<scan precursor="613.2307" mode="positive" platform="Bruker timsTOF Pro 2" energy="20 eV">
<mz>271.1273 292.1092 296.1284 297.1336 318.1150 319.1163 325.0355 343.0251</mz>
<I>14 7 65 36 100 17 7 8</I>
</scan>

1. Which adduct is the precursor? [2M+Na]+
2. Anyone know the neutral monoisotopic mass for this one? 295.1220
3. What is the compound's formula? C15H18FNO4
